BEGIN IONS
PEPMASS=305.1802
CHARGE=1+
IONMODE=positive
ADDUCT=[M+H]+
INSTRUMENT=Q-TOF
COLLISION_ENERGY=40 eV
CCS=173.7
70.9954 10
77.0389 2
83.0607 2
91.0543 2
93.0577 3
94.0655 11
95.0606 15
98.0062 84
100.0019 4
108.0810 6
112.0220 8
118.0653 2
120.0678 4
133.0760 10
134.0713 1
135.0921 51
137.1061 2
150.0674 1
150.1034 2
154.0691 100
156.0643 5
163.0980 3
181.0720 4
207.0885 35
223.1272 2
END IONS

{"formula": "C16H24N4S", "smiles": "Cn1cc(C2CCCN2Cc2csc(C(C)(C)C)n2)cn1"}
